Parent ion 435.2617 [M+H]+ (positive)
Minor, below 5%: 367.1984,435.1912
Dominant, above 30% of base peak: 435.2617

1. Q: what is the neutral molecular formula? C23H30N8O
2. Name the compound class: Organoheterocyclic compounds > Diazinanes > Piperazines
3. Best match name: Ribociclib
4. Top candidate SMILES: CN(C)C(=O)c1cc2cnc(Nc3ccc(N4CCNCC4)cn3)nc2n1C1CCCC1
5. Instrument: Orbitrap ID-X
6. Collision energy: NCE 20
